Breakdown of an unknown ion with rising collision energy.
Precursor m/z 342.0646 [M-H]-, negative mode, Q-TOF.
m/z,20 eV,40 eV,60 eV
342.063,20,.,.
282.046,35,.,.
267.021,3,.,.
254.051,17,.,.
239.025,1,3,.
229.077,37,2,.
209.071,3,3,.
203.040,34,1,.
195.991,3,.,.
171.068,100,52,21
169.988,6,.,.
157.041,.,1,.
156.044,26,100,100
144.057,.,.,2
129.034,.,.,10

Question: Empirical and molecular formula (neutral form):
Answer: C13H12F3N5OS
Question: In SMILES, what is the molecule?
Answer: Cn1c2ccccc2n2c(SCC(=O)NCC(F)(F)F)nnc12
